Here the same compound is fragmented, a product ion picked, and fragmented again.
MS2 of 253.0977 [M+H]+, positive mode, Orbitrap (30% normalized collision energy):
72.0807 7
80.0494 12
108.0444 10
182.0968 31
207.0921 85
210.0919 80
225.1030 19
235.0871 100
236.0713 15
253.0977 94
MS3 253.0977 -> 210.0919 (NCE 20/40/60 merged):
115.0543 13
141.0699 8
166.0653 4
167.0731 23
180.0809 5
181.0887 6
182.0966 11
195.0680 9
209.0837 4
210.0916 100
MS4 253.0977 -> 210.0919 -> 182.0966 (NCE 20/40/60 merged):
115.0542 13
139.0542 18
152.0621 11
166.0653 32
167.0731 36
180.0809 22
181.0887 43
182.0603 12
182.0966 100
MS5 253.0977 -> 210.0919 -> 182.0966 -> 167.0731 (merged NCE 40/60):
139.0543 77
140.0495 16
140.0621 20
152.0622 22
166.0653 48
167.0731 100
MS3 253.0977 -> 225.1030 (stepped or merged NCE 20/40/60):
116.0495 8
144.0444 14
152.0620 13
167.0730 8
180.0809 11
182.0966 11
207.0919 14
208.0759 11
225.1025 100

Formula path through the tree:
C15H13N2O2+ -(CHNO)-> C14H12NO+ -(CO)-> C13H12N+ -(CH3)-> C12H9N+
C15H13N2O2+ -(CO)-> C14H13N2O+
FORMULA: C15H12N2O2
SMILES: Cn1cccc1C=C1C(=O)NC(=O)c2ccccc21
